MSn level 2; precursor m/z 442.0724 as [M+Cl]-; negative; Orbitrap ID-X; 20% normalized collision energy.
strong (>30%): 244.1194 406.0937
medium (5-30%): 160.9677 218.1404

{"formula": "C17H19Cl2N7O", "fragments": "406.0937 C17H18Cl2N7O-, 244.1194 C12H14N5O-, 218.1404 C11H16N5-", "neutral_losses": "ClH (hydrogen chloride) to 406.0937", "class": "Organoheterocyclic compounds > Pyrazolopyridines", "smiles": "Cc1nn(C)c2nc(NNC(=O)Nc3cc(Cl)nc(Cl)c3)cc(C(C)C)c12"}
